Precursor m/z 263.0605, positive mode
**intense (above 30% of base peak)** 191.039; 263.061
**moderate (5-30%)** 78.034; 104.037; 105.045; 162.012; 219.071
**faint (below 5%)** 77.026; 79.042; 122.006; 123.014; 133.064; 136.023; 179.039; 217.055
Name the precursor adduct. [M+H]+
Formula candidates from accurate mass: C11H7F5N2 (+1.1 ppm), C11H10N4O2S (+3.0 ppm), C10H15ClN2O2S (-4.0 ppm); 37 CHNOPSFCl formulas within 10 ppm
What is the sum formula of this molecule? C11H10N4O2S
Report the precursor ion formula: C11H11N4O2S+
Which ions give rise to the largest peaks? 219.071 C10H11N4S+, 191.039 C8H7N4S+, 162.012 C7H4N3S+, 79.042 C5H5N+, 78.034 C5H4N+
SMILES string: O=C(O)C1CN(c2nnc(-c3ccccn3)s2)C1
Which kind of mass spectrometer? Bruker timsTOF Pro 2
CE: 20/40/60 eV combined
Collision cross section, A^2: 156.7
